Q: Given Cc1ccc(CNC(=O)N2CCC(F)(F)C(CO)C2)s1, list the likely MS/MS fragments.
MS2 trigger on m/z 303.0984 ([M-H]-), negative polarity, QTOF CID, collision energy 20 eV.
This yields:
80.051 51
92.051 47
100.057 103
110.041 75
110.061 136
112.057 335
126.039 25
130.068 432
150.074 202
152.018 81
233.076 445
253.082 559
263.086 78
265.082 323
283.092 999
303.099 436
